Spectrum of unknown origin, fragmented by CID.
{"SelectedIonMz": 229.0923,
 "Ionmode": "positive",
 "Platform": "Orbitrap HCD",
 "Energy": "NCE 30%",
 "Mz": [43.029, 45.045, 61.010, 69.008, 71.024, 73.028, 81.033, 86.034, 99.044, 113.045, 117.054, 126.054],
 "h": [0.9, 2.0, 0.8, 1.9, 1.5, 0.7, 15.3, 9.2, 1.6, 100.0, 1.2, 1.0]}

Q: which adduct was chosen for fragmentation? [M+H]+. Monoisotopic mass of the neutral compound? 228.0859. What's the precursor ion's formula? C8H13N4O4+. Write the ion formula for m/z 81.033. C5H5O+. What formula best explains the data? C8H12N4O4. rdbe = 5. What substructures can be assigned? alcohol. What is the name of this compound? Decitabine. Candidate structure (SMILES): Nc1ncn(C2CC(O)C(CO)O2)c(=O)n1.
